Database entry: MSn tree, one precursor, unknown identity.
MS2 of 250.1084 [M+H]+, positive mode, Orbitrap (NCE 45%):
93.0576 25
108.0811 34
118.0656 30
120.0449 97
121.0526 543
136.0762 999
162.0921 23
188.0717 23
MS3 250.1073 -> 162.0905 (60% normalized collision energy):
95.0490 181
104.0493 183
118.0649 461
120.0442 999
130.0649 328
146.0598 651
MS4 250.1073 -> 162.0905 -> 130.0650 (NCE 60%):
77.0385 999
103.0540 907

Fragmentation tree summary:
C13H16NO4+ -(C3H4O3)-> C10H12NO+ -(CH4O)-> C9H8N+
formula	C13H15NO4
smiles	COc1ccccc1N1CC(C(=O)O)CCC1=O
